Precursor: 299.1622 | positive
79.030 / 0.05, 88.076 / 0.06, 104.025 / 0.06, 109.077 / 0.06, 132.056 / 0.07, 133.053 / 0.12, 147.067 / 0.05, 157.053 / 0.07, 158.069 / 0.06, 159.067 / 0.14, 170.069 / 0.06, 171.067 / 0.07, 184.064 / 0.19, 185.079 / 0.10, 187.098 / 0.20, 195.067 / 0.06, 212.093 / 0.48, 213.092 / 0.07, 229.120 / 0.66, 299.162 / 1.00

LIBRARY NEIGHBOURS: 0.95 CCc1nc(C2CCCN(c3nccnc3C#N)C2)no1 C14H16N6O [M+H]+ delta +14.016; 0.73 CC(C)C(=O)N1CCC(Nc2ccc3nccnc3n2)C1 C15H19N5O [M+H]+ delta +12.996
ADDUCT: [M+H]+
NEUTRAL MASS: 298.1542
CANDIDATE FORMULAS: C7H20ClFN10 (+1.4 ppm), C15H18N6O (+2.4 ppm), C20H20F2 (+5.4 ppm), C12H28ClN2O2P (-9.3 ppm); 30 CHNOPSFCl formulas within 10 ppm
FORMULA: C15H18N6O
SMILES: CC(C)c1nc(C2CCCN(c3nccnc3C#N)C2)no1
NAME: 3-{3-[5-(propan-2-yl)-1,2,4-oxadiazol-3-yl]piperidin-1-yl}pyrazine-2-carbonitrile
INSTRUMENT: Bruker timsTOF Pro 2
COLLISION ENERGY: stepped 20/40/60 eV
CCS: 169.1
